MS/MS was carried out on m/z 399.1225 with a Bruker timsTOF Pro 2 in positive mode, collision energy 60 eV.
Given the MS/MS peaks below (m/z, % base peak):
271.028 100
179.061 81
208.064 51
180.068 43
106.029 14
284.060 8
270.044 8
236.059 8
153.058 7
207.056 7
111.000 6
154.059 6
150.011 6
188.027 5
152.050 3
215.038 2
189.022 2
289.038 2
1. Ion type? [M+H]+
2. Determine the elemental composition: C20H19ClN4O3
3. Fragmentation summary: 271.028 C14H8ClN2O2+; 179.061 C12H7N2+; 106.029 C6H4NO+
4. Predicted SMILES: CN1CCCN(C(=O)c2cc(-c3ccco3)n(-c3cccc(Cl)c3)n2)CC1=O
